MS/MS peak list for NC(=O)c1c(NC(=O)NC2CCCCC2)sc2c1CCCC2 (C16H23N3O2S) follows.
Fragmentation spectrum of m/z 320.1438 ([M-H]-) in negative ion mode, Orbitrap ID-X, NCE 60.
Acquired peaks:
large [>30%] at m/z 152.0537 161.0718.
medium [5-30%] at m/z 41.9982 125.0427 133.0404 134.0613.
small [<5%] at m/z 178.0335.
